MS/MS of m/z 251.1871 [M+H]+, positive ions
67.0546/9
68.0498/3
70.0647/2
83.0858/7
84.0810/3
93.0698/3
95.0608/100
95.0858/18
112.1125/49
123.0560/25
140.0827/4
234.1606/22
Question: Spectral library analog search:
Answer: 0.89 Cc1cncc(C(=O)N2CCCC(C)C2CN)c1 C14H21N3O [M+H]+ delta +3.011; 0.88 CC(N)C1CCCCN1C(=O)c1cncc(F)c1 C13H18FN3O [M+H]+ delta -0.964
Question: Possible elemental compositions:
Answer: C13H22N4O (+1.8 ppm), C10H23FN4O2 (-2.7 ppm), C11H27N2O2P (-4.8 ppm), C12H27ClN2O (-5.5 ppm), C12H26O5 (+7.2 ppm)
Question: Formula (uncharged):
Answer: C13H22N4O
Question: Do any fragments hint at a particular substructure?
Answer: 84.0810 = tetrahydropyridinium (piperidine type)
Question: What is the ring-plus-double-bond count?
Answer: 5
Question: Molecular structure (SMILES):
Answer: C(C(=O)N1CCCC(C)C1CN)c1cnn(C)c1
Question: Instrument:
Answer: Bruker timsTOF Pro 2
Question: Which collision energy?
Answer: 40 eV
Question: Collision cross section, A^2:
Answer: 163.8
